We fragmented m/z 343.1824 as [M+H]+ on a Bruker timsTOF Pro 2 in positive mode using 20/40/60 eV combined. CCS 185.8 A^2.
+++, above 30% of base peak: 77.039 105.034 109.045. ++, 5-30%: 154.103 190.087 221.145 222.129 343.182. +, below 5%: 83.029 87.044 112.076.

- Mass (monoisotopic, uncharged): 342.1744
- Ion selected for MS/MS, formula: C20H24FN2O2+
- What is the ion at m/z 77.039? C6H5+
- Top-ranked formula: C20H23FN2O2
- Compute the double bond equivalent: 10
- Please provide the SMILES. CCN(Cc1cccc(F)c1)C(=O)CCCNC(=O)c1ccccc1
